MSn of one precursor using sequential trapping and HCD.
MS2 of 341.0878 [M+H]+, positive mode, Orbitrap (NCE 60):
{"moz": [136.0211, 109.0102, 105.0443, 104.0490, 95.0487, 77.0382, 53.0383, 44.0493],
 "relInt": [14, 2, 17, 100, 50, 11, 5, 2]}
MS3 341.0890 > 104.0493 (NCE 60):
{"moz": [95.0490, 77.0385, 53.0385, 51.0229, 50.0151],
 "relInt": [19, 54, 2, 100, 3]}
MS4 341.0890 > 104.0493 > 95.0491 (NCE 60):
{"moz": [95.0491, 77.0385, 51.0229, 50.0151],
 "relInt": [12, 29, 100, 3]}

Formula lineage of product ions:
C17H17N4S2+ -(C10H11N3S2)-> C7H6N+
FORMULA: C17H16N4S2
SMILES: CN(C)N=C1SC(=Nc2ccccc2)C(=Nc2ccccc2)S1
